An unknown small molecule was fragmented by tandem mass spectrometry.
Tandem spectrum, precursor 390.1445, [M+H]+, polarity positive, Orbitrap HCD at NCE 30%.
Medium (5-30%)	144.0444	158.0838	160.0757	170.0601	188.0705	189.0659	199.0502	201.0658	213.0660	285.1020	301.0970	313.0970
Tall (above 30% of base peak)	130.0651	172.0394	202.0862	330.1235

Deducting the [M+H]+ adduct from the precursor gives 390.1445 - 1.0073 = 389.1372 Da.
5 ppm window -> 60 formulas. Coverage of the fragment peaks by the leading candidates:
C22H19N3O4 -0.9 ppm, 100%
C17H20ClN7O2 +1.3 ppm, 99%
C16H20N7O3P +1.8 ppm, 100%
C15H16FN9O3 +3.1 ppm, 100%
Candidate C22H19N3O4 preferred (-0.9 ppm, RDBE 15); candidates such as C16H20N7O3P achieve the same coverage only with more heteroatom kinds.
Fragment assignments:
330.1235 C20H16N3O2+, loss of C2H4O2
313.0970 C20H13N2O2+, loss of C2H7NO2
202.0862 C12H12NO2+, loss of C10H8N2O2
201.0658 C11H9N2O2+, loss of C11H11NO2
172.0394 C10H6NO2+, loss of C12H14N2O2
170.0601 C11H8NO+, loss of C11H12N2O3
160.0757 C10H10NO+, loss of C12H10N2O3
158.0838 C10H10N2+, loss of C12H10NO4
130.0651 C9H8N+, loss of C13H12N2O4; indolylmethyl (quinolinium)
Bond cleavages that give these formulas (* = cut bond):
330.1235 *C(Cc1c[nH]c2ccccc12)NC(=O)c1cc(=O)[nH]c2ccccc12
202.0862 *C(Cc1c[nH]c2ccccc12)C(=O)OC
172.0394 *C(=O)c1cc(=O)[nH]c2ccccc12
170.0601 *C(=O)C(*)Cc1c[nH]c2ccccc12
Class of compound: Carboxylic acids and derivatives
Candidate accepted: COC(=O)C(Cc1c[nH]c2ccccc12)NC(=O)c1cc(=O)[nH]c2ccccc12, C22H19N3O4.
